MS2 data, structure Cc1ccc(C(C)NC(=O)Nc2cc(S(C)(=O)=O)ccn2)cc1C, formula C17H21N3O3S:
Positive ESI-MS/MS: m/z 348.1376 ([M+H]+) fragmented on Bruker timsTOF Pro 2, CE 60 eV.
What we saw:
{"MZ": [91.0550, 133.1035, 82.0541, 105.0700, 105.0732, 93.0695, 115.0516, 95.0587, 118.0784],
 "int": [1.00, 0.81, 0.39, 0.37, 0.36, 0.35, 0.35, 0.28, 0.19]}
Ion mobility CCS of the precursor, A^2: 256.3
